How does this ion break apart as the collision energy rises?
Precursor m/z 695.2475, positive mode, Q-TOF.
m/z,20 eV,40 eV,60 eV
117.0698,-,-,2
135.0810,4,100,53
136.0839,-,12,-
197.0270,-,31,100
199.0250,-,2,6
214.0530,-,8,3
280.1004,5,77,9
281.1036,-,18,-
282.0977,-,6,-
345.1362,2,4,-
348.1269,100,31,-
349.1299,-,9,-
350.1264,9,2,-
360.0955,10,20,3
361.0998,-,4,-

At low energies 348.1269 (C18H22NO4S+) dominates the spectrum; 197.0270 (C9H9O3S+) does so at high energies.
{"adduct": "[2M+H]+", "fragments": "348.1269 C18H22NO4S+, 280.1004 C14H18NO3S+, 197.0270 C9H9O3S+, 135.0810 C9H11O+", "formula": "C18H21NO4S", "smiles": "Cc1ccc(S(C)(=O)=O)cc1C(=O)N1CCCCC1c1ccco1"}
